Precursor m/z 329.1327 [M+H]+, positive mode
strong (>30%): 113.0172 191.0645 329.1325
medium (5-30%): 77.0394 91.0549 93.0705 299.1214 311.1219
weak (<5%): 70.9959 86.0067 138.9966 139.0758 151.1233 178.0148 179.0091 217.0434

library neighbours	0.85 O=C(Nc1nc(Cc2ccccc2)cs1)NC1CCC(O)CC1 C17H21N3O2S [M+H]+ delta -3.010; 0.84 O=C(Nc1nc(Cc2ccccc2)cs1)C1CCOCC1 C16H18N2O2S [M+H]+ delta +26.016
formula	C18H20N2O2S
fragments	191.0645 C10H11N2S+; 113.0172 C4H5N2S+; 93.0705 C7H9+; 91.0549 C7H7+; 77.0394 C6H5+
diagnostic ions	91.0549 = benzyl/tropylium, 77.0394 = phenyl
smiles	c1cccc(Cc2csc(NC(=O)C3CC34CCOCC4)n2)c1
instrument	Bruker timsTOF Pro 2
collision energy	20/40/60 eV combined
ccs	180.2
